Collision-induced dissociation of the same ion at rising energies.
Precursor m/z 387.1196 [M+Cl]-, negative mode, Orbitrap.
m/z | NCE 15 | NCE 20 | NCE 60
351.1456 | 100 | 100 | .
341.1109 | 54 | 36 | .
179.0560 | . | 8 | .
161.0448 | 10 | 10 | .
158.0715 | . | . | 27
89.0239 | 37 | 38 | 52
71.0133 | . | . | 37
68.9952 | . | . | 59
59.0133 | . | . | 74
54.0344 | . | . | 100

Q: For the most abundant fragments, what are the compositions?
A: 161.0448 C7H6F3N-, 68.9952 CF3-
Q: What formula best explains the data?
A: C17H19F3N4O
Q: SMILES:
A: Cn1nc(-c2cccnc2)cc1C(=O)NC1(C(F)(F)F)CCCCC1
